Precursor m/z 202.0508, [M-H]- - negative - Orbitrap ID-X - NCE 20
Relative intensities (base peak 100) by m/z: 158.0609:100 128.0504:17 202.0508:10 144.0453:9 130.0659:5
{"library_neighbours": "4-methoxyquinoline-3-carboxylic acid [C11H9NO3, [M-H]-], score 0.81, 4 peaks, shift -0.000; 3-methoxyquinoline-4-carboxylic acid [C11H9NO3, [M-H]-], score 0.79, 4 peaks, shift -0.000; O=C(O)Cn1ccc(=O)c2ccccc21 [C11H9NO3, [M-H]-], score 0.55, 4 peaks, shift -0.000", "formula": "C11H9NO3", "precursor_ion": "C11H8NO3-", "fragments": "158.0609 C10H8NO-; 144.0453 C9H6NO-; 128.0504 C9H6N-", "neutral_losses": "CO2 (carbon dioxide) to 158.0609", "class": "Quinoline carboxylic acids", "groups": "carboxylic acid, methoxy, benzene ring, pyridine", "smiles": "n1ccc(C(=O)O)c2cc(OC)ccc12", "name": "Quininic acid", "reported_from": "Abutilon theophrasti"}
